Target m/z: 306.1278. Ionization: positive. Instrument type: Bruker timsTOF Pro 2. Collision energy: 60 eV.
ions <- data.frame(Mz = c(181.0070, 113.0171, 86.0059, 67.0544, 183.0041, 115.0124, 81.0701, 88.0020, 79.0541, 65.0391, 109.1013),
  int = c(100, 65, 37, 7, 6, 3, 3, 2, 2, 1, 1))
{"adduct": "[M+H]+", "formula": "C15H19N3O2S", "smiles": "O=C(NCCC1=CCCCC1)c1cnc2n(c1=O)CCS2"}
